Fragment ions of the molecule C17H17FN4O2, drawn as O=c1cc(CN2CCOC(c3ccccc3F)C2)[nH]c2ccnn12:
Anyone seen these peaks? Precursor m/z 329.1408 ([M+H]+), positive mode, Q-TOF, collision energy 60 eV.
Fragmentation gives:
Abundant [over 30%]:
103.0548, 109.0458 [C7H6F+], 120.0567, 123.0589, 133.0458 [C9H6F+], 148.0577 [C9H7FN+], 150.0723 [C9H9FN+]
Less abundant [5 to 30%]:
93.0452, 94.0404, 121.0442 [C8H6F+], 130.0662, 146.0533 [C10H7F+], 147.0636, 164.0879 [C10H11FN+], 174.0717 [C11H9FN+]
CCS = 177.5
